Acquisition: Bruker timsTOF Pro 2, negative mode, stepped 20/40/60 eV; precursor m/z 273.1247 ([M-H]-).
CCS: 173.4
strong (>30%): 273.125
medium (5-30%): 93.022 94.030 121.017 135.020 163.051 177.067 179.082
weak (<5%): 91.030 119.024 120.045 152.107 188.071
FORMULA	C15H18N2O3
NAME	6-hydroxy-N-[(5-methylfuran-2-yl)methyl]-N-(propan-2-yl)pyridine-3-carboxamide
SMILES	Cc1ccc(CN(C(=O)c2ccc(O)nc2)C(C)C)o1
